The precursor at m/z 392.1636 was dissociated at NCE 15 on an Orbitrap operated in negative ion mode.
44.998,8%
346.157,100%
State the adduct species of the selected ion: [M+HCOO]-. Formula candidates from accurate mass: C18H22FN3O3 (+2.5 ppm), C16H24F3N3S (+3.2 ppm), C9H27FN7O2PS (-4.2 ppm); 27 CHNOPSFCl formulas within 5 ppm. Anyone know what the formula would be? C18H22FN3O3. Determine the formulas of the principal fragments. 346.157 C18H21FN3O3-. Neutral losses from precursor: CH2O2 (formic acid from the adduct) to 346.157. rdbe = 9. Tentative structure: C1COCCC1(O)C(=O)NC(C)c1cnn(-c2ccc(F)cc2)c1C.
